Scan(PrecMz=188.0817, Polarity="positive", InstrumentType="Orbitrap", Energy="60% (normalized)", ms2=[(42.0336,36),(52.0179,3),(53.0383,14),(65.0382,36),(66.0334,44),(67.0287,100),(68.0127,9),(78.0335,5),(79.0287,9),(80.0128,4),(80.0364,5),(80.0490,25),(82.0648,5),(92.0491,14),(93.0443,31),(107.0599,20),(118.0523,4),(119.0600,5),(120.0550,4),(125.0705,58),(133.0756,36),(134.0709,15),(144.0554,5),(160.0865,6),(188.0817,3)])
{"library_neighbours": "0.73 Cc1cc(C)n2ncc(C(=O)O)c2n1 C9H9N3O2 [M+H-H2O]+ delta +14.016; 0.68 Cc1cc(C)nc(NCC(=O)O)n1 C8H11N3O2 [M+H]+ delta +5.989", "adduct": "[M+H-H2O]+", "formula": "C10H11N3O2", "precursor_ion": "C10H10N3O+", "fragments": "160.0865 C9H10N3+; 144.0554 C8H6N3+; 134.0709 C7H8N3+", "smiles": "Cc1cc(C)n2nc(C)c(C(=O)O)c2n1", "name": "2,5,7-trimethylpyrazolo[1,5-a]pyrimidine-3-carboxylic acid"}
